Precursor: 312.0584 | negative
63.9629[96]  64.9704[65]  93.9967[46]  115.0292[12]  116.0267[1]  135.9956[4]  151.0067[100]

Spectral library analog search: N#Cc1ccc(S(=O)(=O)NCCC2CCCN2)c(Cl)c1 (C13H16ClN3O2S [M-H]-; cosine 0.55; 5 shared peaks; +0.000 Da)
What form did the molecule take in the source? [M-H]-
Formula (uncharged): C13H16ClN3O2S
Inferred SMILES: CNS(=O)(=O)CC1CCCN1c1ccc(Cl)cc1C#N
Proper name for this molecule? 1-[1-(4-chloro-2-cyanophenyl)pyrrolidin-2-yl]-N-methylmethanesulfonamide
Instrument: Bruker timsTOF Pro 2
Energy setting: 60 eV
CCS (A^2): 170.1
